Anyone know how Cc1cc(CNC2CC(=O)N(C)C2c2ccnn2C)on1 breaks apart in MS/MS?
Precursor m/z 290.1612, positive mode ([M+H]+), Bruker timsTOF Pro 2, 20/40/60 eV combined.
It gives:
strong (>30%): 95.061 96.045 165.067 194.117 233.141 259.120 290.162
medium (5-30%): 83.061 119.061 120.063 126.104 134.072 163.075 178.098 208.109 217.110
